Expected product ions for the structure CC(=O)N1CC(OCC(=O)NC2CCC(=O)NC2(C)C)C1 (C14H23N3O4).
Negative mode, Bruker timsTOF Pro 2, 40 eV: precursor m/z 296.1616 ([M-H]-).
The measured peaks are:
- 74.025 = 11
- 82.031 = 8
- 108.046 = 4
- 114.056 = 11
- 116.034 = 6
- 118.040 = 5
- 124.076 = 38
- 136.076 = 6
- 137.072 = 5
- 141.103 = 100
- 189.103 = 5
- 199.105 = 5
- 199.111 = 35
